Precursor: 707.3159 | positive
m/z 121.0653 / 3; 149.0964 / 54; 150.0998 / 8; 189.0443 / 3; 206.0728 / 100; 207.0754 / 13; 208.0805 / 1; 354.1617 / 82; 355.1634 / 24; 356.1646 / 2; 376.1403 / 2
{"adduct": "[2M+H]+", "formula": "C20H20FN3O2", "name": "N-[1-(3-ethoxyphenyl)ethyl]-3-(2-fluorophenyl)-1H-pyrazole-4-carboxamide", "smiles": "CCOc1cccc(C(C)NC(=O)c2c[nH]nc2-c2ccccc2F)c1", "instrument": "Bruker timsTOF Pro 2", "collision_energy": "40 eV", "ccs": "253.9"}
